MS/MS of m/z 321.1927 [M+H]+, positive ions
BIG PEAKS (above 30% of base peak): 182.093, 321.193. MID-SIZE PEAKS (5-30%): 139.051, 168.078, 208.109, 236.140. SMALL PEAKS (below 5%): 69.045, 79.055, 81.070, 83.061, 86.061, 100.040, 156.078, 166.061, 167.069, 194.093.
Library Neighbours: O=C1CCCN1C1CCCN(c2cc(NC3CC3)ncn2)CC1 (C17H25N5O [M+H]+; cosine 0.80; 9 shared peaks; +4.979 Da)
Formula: C16H24N4O3
Fragments: 236.140 C12H18N3O2+; 182.093 C8H12N3O2+; 168.078 C7H10N3O2+
Smiles: N1(C2CCCN(c3nc(OC)cc(OC)n3)CC2)CCCC1=O
Instrument: Bruker timsTOF Pro 2
Collision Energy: stepped 20/40/60 eV
Ccs: 170.8
